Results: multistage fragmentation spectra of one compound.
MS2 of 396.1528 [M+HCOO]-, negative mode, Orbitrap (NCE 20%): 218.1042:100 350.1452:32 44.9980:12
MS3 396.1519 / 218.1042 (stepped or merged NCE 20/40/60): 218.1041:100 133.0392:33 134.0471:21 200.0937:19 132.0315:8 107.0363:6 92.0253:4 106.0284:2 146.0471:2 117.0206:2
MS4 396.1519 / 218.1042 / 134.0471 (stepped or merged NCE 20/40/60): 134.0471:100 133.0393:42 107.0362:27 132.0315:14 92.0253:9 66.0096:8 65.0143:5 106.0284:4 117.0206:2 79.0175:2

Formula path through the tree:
C16H22N5O7-, minus C6H10O6 gives C10H12N5O-, minus C5H8O gives C5H4N5-
Anyone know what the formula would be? C15H21N5O5
Compound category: Nucleosides, nucleotides, and analogues / Purine nucleosides
SMILES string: OCC1OC(n2cnc3c(NC4CCCC4O)ncnc32)C(O)C1O
Exam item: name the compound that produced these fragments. N-2-Hydroxycyclopentyladenosine
